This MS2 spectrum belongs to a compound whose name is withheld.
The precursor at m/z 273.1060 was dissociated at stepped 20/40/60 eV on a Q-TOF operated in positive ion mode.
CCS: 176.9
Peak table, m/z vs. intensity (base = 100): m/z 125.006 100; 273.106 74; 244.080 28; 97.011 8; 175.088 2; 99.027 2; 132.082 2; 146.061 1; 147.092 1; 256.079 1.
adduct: [M+H]+
formula: C15H16N2OS
smiles: c12ccc(NC(=O)c3sccc3C)cc1CNCC2
